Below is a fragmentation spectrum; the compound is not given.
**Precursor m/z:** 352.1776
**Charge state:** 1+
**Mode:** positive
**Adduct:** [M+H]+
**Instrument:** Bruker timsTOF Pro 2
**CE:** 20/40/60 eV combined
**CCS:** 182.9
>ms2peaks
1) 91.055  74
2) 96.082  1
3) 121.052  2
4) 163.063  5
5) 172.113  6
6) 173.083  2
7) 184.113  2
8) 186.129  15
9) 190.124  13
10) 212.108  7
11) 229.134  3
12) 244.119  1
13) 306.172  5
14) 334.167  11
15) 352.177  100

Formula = C19H21N5O2
Smiles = OC1(Cc2nc(-c3ncccn3)no2)CCCN(Cc2ccccc2)C1
